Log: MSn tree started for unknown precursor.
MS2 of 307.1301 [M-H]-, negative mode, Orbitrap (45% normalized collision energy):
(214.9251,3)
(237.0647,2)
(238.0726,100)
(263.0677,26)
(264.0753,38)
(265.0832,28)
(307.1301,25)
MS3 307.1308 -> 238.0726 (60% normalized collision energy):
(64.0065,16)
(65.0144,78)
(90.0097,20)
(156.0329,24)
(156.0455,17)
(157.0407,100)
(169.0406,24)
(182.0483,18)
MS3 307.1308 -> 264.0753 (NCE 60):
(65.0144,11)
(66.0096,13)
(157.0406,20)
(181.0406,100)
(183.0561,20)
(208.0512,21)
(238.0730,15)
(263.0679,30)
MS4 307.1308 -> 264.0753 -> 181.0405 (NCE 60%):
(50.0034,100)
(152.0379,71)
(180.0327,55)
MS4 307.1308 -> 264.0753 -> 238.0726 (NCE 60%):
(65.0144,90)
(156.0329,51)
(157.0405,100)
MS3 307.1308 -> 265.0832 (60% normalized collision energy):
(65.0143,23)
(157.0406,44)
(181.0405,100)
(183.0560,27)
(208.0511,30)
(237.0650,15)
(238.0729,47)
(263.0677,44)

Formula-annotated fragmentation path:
C16H15N6O- -(C3H7)-> C13H8N6O- -(CN)-> C12H8N5O-
C16H15N6O- -(C3H6)-> C13H9N6O-
Q: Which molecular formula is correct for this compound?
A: C16H16N6O
Q: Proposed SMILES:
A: CC(C)n1nc(-c2cc3cc(O)ccc3[nH]2)c2c(N)ncnc21
